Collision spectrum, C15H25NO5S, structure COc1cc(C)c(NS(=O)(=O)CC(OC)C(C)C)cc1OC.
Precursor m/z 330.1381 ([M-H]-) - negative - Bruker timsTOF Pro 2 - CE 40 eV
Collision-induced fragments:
64.9727,43
107.0390,28
118.0311,24
135.0329,57
135.0352,76
136.0396,116
136.0426,33
150.0572,208
165.0582,69
268.0656,65
300.0919,1000
CCS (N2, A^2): 178.0
